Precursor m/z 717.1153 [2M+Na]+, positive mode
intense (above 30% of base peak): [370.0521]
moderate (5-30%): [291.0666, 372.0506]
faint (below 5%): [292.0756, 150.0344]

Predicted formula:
C17H14FNO4S
Elucidated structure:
CS(=O)(=O)Cc1c(C(=O)Nc2cccc(F)c2)oc2ccccc12
MS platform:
Bruker timsTOF Pro 2
Which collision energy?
60 eV
Collision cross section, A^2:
244.8
